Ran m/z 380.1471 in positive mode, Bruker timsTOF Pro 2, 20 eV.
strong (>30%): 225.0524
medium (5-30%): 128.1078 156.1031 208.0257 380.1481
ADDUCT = [M+H]+
NEUTRAL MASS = 379.1388
PRECURSOR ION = C18H26N3O2S2+
FORMULA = C18H25N3O2S2
GROUPS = amide, thiophene, thiazole
SMILES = Cc1nc(-c2ccc(CCNC(=O)C(C)NC(=O)C(C)(C)C)s2)cs1
